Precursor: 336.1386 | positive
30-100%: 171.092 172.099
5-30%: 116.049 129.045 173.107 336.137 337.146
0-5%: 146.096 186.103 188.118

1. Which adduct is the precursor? [M]+
2. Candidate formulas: C13H22ClF5N2 (-0.1 ppm), C10H20N6O7 (-0.6 ppm), C19H17FN4O (+1.5 ppm), C10H24Cl2F2N6 (-4.8 ppm); 30 CHNOPSFCl formulas within 5 ppm
3. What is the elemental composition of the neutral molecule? C19H17FN4O
4. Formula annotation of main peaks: 173.107 C11H13N2+; 172.099 C11H12N2+; 171.092 C11H11N2+
5. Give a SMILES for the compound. N(N=Cc1ccc(N2CCCC2)cc1)C(=O)c1ccc(C#N)cc1F
6. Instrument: Orbitrap ID-X
7. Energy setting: NCE 20/30/60 merged
